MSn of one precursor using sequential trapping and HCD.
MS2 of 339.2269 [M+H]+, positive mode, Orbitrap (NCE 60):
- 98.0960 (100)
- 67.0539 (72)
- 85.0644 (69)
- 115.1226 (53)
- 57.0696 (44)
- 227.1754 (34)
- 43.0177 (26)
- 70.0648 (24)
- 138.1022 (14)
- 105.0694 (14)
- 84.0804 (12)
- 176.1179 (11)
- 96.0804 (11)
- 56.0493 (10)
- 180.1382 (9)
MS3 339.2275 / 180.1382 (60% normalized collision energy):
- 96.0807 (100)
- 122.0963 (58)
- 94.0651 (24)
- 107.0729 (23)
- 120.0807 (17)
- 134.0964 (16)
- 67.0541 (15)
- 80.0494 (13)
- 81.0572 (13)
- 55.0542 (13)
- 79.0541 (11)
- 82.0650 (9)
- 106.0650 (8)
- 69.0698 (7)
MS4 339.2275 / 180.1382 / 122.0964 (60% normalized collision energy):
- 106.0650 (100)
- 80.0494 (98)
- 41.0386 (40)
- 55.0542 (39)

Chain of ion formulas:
C18H31N2O4+, minus C7H13NO3 gives C11H18NO+, minus C3H6O gives C8H12N+
FORMULA	C18H30N2O4
SMILES	CC1(CNC(=O)C2CCCOC2)CCN(C(=O)C2CCCOC2)C1
